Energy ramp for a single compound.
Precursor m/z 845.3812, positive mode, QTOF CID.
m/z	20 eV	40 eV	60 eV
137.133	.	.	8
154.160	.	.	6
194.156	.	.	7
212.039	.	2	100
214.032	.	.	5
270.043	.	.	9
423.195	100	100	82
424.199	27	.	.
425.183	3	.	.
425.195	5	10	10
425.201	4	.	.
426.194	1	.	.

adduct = [2M+H]+
fragments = 212.039 C9H10NO3S+
formula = C21H30N2O5S
smiles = CN(C)S(=O)(=O)c1ccc(C(=O)OCC(=O)N2CC3(C)CC2CC(C)(C)C3)cc1
